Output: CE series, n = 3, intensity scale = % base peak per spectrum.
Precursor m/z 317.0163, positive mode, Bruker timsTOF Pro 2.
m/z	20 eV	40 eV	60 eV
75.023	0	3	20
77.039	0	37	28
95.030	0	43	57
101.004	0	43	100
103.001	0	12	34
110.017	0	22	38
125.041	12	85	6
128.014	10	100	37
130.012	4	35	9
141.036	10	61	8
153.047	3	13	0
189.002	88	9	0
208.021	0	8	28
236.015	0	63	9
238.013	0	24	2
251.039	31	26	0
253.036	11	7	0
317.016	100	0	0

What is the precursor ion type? [M+H]+
Chemical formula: C12H10ClFN2O3S
Top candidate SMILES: Fc1ccc(S(=O)(=O)Nc2ccc(Cl)cn2)cc1OC
